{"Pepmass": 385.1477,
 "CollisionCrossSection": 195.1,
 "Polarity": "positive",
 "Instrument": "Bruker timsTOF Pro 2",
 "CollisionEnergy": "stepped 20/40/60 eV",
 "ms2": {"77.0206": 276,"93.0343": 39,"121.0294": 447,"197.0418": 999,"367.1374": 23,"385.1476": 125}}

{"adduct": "[M+H]+", "candidate_formulas": "C17H27F3O2S2 (-0.1 ppm), C20H18F2N4O2 (+1.7 ppm), C26H16N4 (+7.6 ppm), C22H21FO5 (+8.1 ppm); 126 CHNOPSFCl formulas within 10 ppm", "formula": "C20H18F2N4O2", "name": "4-(2,2-difluorocyclopropoxy)-N-[2-(3-ethyl-1H-1,2,4-triazol-5-yl)phenyl]benzamide", "smiles": "CCc1n[nH]c(-c2ccccc2NC(=O)c2ccc(OC3CC3(F)F)cc2)n1"}
